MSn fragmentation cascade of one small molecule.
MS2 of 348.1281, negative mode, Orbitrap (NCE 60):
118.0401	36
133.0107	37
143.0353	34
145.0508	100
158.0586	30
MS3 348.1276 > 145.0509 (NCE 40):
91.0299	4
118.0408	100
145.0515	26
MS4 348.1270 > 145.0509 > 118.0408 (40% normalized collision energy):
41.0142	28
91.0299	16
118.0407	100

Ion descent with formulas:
C19H18N5S- -(C12H13NS)-> C7H5N4- -(CHN)-> C6H4N3-
Question: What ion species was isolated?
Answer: [M-H]-
Question: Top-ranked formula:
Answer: C19H19N5S
Question: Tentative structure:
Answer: CN(C)C(CNc1ncnc2cnccc12)c1csc2ccccc12
Question: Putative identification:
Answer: N-[2-(1-benzothiophen-3-yl)-2-(dimethylamino)ethyl]pyrido[3,4-d]pyrimidin-4-amine
